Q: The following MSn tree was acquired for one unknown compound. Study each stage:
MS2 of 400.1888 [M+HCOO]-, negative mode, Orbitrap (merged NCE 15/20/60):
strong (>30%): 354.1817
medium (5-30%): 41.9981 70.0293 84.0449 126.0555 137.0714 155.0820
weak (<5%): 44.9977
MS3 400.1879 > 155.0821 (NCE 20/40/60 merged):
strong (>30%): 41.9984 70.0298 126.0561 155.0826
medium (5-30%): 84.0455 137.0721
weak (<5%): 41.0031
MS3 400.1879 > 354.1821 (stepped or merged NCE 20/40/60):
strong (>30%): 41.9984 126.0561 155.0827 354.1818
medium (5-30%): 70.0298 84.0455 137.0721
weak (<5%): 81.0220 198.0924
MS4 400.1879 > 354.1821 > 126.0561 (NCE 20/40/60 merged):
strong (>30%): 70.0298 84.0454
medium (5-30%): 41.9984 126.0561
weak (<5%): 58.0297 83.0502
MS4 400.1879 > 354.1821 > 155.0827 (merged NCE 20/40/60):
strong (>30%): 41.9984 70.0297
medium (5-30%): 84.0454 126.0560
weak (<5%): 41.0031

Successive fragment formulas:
C21H26N3O5- -(C14H15NO3)-> C7H11N2O2-
C21H26N3O5- -(CH2O2)-> C20H24N3O3- -(C14H16N2O)-> C6H8NO2-
C21H26N3O5- -(CH2O2)-> C20H24N3O3- -(C13H13NO)-> C7H11N2O2-
Formula: C20H25N3O3
Smiles: CC1(C(=O)NC2CC(=O)N(C3CC3c3ccccc3)C2)CCC(=O)NC1
